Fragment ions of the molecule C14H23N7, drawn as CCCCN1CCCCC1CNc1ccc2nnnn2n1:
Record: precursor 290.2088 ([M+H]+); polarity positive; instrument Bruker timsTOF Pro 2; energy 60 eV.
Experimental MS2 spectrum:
67.055 | 0.03 (C5H7+);
70.065 | 0.08 (C4H8N+);
82.066 | 0.05 (C5H8N+);
84.081 | 1.00 (C5H10N+);
94.040 | 0.02;
95.048 | 0.02;
96.081 | 0.05 (C6H10N+);
98.097 | 0.33 (C6H12N+);
110.096 | 0.02 (C7H12N+);
112.112 | 0.07 (C7H14N+);
138.128 | 0.03 (C9H16N+);
140.144 | 0.28 (C9H18N+)
CCS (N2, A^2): 166.8
